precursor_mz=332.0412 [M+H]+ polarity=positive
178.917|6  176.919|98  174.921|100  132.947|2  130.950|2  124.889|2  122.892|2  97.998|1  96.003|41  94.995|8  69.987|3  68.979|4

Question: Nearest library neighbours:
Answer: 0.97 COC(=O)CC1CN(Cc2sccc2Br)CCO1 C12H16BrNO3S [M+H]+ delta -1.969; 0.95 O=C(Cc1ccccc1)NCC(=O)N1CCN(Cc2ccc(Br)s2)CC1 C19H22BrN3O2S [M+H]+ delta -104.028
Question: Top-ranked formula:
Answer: C12H18BrN3OS
Question: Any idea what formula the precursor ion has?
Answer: C12H19BrN3OS+
Question: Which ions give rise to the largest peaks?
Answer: 174.921 C5H4BrS+; 96.003 C5H4S+; 94.995 C5H3S+
Question: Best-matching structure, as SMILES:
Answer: CCNC(=O)N1CCC(NCc2sccc2Br)C1
Question: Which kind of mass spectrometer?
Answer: Bruker timsTOF Pro 2
Question: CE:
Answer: 60 eV
Question: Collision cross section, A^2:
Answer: 164.3
